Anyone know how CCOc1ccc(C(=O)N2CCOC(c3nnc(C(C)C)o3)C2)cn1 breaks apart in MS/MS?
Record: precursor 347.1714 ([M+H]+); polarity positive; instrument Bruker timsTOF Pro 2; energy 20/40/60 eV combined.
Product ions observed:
strong (>30%): 122.024 150.056
medium (5-30%): 94.029 347.172
weak (<5%): 66.034
CCS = 186.3
